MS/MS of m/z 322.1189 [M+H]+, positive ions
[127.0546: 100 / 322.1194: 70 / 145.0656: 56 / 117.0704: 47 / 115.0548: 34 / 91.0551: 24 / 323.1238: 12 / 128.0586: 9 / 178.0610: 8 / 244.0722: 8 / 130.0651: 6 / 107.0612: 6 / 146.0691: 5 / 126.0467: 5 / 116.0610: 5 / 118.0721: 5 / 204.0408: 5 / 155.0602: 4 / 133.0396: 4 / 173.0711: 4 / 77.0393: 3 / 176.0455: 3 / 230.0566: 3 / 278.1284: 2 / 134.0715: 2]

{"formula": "C18H15N3O3", "fragments": "145.0656 C10H9O+; 127.0546 C10H7+; 117.0704 C9H9+; 115.0548 C9H7+; 91.0551 C7H7+", "groups": "amide; benzene ring", "smiles": "O=C(Nc1ccc(-c2noc(=O)[nH]2)cc1)C1CC1c1ccccc1", "instrument": "Bruker timsTOF Pro 2", "collision_energy": "20/40/60 eV combined", "ccs": "270.2"}
